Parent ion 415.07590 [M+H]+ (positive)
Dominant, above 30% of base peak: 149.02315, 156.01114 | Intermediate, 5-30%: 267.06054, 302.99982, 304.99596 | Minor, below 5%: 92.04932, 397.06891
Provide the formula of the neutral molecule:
C20H15FN2O5S
Annotate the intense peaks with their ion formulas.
156.01114 C6H6NO2S+; 149.02315 C8H5O3+; 92.04932 C6H6N+
What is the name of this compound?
2-({4-[(4-fluoroanilino)sulfonyl]anilino}carbonyl)benzoic acid
SMILES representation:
O=C(O)c1ccccc1C(=O)Nc1ccc(S(=O)(=O)Nc2ccc(F)cc2)cc1
MS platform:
Orbitrap ID-X
Energy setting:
NCE 20
